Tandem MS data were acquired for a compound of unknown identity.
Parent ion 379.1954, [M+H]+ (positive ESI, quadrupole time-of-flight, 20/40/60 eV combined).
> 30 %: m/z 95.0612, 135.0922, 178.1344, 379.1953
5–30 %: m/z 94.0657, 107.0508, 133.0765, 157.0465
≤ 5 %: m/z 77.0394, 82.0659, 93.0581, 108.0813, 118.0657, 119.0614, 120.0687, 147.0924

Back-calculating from [M+H]+, 379.1954 - 1.0073 yields a neutral mass of 378.1881 Da.
Of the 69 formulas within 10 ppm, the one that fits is C19H24F2N4O2 (+3.7 ppm, RDBE 9).
Main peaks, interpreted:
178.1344 C10H16N3+, loss of C9H9F2NO2
157.0465 C8H7F2O+, loss of C11H18N4O
135.0922 C8H11N2+, loss of C11H14F2N2O2
133.0765 C8H9N2+, loss of C11H16F2N2O2
108.0813 C7H10N+, loss of C12H15F2N3O2
82.0659 C5H8N+, loss of C14H17F2N3O2
This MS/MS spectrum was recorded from Cn1cc(CC2CCN(CC(=O)NCc3ccc(OC(F)F)cc3)C2)cn1, which has the formula C19H24F2N4O2.
FYI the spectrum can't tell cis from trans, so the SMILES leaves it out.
